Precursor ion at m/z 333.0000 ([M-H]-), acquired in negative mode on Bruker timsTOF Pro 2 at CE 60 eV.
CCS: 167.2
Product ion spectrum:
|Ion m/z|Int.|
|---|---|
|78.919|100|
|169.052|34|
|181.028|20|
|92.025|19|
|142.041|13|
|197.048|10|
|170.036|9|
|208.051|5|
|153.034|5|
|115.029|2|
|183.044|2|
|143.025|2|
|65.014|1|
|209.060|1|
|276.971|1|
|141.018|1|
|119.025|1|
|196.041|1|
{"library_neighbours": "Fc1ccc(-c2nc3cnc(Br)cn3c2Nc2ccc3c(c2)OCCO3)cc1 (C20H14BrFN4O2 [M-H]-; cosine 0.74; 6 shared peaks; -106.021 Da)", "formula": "C13H11BrN4O2", "diagnostic_ions": "78.919 = bromide", "smiles": "CC1Oc2ccc(Nc3ncncc3Br)cc2NC1=O", "name": "6-[(5-bromopyrimidin-4-yl)amino]-2-methyl-3,4-dihydro-2H-1,4-benzoxazin-3-one"}
